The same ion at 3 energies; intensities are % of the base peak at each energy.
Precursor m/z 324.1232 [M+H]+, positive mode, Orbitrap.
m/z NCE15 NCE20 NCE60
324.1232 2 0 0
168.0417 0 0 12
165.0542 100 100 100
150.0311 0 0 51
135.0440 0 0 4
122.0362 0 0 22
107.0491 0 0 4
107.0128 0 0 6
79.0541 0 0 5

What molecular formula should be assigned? C19H17NO4
SMILES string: COc1cccc(OC)c1C(=O)Oc1cccc2ccc(C)nc12
Proposed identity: GNF-Pf-1456
